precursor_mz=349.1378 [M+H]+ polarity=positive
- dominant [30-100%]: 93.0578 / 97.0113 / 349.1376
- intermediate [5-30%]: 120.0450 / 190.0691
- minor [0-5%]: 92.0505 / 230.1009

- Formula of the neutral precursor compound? C21H20N2OS
- Compound: N-(2,3-dihydro-1H-inden-2-yl)-2-(pyridin-4-yl)-N-[(thiophen-2-yl)methyl]acetamide
- Molecular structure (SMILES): O=C(Cc1ccncc1)N(Cc1cccs1)C1Cc2ccccc2C1
- MS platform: Bruker timsTOF Pro 2
- Energy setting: stepped 20/40/60 eV
- CCS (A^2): 189.5
